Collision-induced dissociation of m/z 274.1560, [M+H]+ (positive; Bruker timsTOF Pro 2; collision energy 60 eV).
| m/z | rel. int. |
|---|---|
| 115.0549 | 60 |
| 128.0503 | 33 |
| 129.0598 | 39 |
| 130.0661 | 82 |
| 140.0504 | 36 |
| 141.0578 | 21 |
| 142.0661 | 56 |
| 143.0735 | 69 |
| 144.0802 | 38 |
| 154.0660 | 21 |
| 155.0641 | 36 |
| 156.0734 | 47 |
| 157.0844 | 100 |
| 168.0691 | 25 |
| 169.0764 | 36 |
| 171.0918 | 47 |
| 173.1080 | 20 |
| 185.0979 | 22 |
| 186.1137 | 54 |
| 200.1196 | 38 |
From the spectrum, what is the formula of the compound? C15H19N3O2. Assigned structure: COCC(=O)NCc1cc(N(C)C)nc2ccccc12.
